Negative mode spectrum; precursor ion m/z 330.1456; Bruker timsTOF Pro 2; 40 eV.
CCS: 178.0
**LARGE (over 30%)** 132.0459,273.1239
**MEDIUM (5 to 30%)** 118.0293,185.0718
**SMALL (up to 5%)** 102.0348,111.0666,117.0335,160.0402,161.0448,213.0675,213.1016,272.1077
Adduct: [M-H]-
Formula: C17H21N3O4
Precursor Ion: C17H20N3O4-
Fragments: 273.1239 C15H17N2O3-, 185.0718 C11H9N2O-, 132.0459 C8H6NO-, 118.0293 C7H4NO-
Smiles: CNC(=O)C1(COC)CCCN1C(=O)COc1ccccc1C#N
